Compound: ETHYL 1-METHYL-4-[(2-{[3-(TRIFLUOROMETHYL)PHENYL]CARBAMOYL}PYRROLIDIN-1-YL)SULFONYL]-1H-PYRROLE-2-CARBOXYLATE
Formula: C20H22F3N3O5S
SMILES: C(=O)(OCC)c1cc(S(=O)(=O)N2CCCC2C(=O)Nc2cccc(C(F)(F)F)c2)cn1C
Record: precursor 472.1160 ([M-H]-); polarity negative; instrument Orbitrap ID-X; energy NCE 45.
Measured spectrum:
mzs = [80.050, 124.040, 144.012, 152.071, 160.037, 201.066, 216.032, 255.074]
intensities = [7, 100, 2, 15, 53, 2, 65, 2]
